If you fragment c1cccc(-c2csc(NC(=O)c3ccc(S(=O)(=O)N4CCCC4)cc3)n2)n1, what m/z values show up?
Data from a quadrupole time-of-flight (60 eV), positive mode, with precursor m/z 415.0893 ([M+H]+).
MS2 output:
strong (>30%): 174.092 146.097
medium (5-30%): 131.073 118.065 118.033 [C4H8NOS+] 105.034 [C7H5O+] 104.050 [C7H6N+] 77.039 [C6H5+]
weak (<5%): 144.081 130.065 104.026 91.054
CCS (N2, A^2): 204.4
